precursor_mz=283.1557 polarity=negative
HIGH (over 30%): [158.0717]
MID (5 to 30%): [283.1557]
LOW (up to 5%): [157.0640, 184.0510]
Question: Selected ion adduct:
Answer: [M-H]-
Question: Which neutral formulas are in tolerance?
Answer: C8H24N6O3S (-0.3 ppm), C16H20N4O (-2.6 ppm), C13H26F2O2S (+2.9 ppm); 9 CHNOPSFCl formulas within 5 ppm
Question: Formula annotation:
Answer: C16H20N4O
Question: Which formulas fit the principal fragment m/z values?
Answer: 184.0510 C10H6N3O-; 158.0717 C9H8N3-; 157.0640 C9H7N3-
Question: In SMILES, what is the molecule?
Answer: C1(CCC(=O)Nc2ccc(-n3cccn3)cc2)CCNC1
Question: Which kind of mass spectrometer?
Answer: Orbitrap ID-X
Question: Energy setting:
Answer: NCE 45%
